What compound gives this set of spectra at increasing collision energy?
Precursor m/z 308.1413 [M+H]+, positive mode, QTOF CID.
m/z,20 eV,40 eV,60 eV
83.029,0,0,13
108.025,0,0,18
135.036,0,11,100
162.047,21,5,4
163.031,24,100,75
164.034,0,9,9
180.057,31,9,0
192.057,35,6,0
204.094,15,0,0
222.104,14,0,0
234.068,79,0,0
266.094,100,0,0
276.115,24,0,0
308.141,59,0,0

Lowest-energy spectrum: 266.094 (C12H13FN3O3+) on top. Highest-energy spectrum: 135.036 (C7H4FN2+) on top.
Provide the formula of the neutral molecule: C15H18FN3O3. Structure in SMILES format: COC(=O)CCN(C(=O)c1nc2ccccn2c1F)C(C)C.
